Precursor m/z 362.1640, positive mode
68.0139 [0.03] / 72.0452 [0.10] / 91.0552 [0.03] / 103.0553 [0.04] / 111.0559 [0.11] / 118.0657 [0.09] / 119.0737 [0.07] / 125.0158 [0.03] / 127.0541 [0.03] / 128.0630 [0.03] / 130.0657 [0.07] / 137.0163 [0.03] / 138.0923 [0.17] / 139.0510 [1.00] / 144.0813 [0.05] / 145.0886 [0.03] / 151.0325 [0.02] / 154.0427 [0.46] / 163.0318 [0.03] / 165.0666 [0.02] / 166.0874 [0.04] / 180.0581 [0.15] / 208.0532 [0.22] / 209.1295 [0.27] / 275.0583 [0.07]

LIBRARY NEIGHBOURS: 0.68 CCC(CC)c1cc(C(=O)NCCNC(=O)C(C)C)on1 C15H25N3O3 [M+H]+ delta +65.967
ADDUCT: [M+H]+
NEUTRAL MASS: 361.1557
FORMULA: C19H24ClN3O2
FRAGMENTS: 208.0532 C11H11ClNO+, 154.0427 C8H9ClN+, 139.0510 C6H7N2O2+
GROUPS: amide, secondary amine, benzene ring, piperazine, aryl chloride
SMILES: CCC(CC)c1cc(C(=O)N2CCNC(c3ccccc3Cl)C2)on1
INSTRUMENT: Bruker timsTOF Pro 2
COLLISION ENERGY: 40 eV
CCS: 195.6
